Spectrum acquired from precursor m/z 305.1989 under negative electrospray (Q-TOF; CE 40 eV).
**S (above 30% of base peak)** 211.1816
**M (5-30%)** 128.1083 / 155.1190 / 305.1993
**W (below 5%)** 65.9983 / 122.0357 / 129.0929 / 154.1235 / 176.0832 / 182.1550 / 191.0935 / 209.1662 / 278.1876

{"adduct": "[M-H]-", "neutral_mass": "306.2056", "formula": "C16H26N4O2", "smiles": "CC(C(=O)NC1CCN(C(=O)c2cn[nH]c2)CC1)C(C)(C)C"}
